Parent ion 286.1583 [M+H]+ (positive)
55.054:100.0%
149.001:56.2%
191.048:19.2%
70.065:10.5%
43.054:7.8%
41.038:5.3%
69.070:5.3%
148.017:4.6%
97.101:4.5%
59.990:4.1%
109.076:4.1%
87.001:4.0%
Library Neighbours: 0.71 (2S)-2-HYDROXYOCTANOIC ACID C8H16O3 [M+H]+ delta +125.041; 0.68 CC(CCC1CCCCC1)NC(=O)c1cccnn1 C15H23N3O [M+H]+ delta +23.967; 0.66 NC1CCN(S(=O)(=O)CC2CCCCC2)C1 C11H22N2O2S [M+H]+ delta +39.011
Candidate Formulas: C13H23N3O2S (-0.3 ppm), C12H25ClFNO3 (+1.1 ppm), C11H17F2N7 (-1.1 ppm), C8H24ClN7S (+2.7 ppm); 9 CHNOPSFCl formulas within 5 ppm
Formula: C13H23N3O2S
Precursor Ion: C13H24N3O2S+
Smiles: CC(C)n1cnc(S(=O)(=O)NC2CCCC2(C)C)c1
Instrument: Orbitrap ID-X
Collision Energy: NCE 60%
